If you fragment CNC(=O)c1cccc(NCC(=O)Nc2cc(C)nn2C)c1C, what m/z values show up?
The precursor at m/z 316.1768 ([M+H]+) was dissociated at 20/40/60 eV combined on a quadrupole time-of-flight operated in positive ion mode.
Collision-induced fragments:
91.0552 53
95.0614 38
97.0642 55
112.0879 516
118.0660 109
120.0815 158
124.0876 54
134.0607 25
146.0609 36
148.0762 26
177.1030 257
285.1350 999
316.1774 231
